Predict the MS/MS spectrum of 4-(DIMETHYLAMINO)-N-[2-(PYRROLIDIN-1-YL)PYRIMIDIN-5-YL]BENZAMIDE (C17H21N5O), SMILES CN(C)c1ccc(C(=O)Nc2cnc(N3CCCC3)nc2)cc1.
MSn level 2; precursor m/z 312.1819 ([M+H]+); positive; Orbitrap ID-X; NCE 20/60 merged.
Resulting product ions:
strong (>30%): 312.1818 148.0754
medium (5-30%): 191.0926 149.0455
weak (<5%): 120.0804 280.1557 138.1023 134.0597
